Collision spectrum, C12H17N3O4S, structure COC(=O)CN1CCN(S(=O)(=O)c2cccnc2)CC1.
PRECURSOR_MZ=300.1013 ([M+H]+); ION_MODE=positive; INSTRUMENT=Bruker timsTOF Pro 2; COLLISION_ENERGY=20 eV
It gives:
99.092(25)
155.082(30)
157.097(11)
158.104(6)
240.080(58)
300.102(100)
